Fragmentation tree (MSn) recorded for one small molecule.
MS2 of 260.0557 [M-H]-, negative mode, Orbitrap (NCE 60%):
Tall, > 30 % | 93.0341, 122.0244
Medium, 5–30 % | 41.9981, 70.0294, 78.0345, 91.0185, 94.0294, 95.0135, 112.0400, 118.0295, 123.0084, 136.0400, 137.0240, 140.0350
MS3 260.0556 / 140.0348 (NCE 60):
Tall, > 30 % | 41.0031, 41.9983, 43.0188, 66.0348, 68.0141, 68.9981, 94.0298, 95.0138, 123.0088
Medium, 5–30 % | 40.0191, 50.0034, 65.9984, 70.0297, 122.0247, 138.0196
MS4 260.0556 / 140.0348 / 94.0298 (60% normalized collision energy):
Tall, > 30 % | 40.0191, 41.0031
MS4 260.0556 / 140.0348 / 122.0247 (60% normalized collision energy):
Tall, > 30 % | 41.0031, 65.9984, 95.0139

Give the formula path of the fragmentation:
C13H10NO5-, minus C7H4O2 gives C6H6NO3-, minus CH2O2 gives C5H4NO-
C13H10NO5-, minus C7H4O2 gives C6H6NO3-, minus H2O gives C6H4NO2-
1. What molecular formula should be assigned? C13H11NO5
2. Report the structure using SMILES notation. O=C(NC1=CC(=O)C2OC2C1O)c1ccccc1O
3. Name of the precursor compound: (+)-DHMEQ
